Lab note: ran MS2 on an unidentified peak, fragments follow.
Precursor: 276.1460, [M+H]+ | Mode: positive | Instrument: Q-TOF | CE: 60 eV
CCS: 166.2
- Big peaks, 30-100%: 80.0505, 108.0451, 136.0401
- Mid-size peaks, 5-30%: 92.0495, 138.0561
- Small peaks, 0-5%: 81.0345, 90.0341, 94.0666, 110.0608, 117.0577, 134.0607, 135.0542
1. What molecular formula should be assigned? C13H17N5O2
2. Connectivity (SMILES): CCCOc1nc(C)ccc1C(=O)NCc1nnc[nH]1
